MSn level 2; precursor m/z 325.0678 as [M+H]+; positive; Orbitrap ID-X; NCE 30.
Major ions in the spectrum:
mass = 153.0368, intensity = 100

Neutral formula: C14H16N2O3S2. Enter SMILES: CCc1sc(C(=O)NCc2nc(C)c(C(=O)O)s2)cc1C.
